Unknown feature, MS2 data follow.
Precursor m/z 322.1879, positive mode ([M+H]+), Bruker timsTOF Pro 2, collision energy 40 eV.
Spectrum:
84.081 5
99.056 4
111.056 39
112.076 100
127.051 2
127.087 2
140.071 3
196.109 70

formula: C15H23N5O3
smiles: Cc1nnc(C2CN(Cc3nc(CC(C)C)no3)CC(C)O2)o1
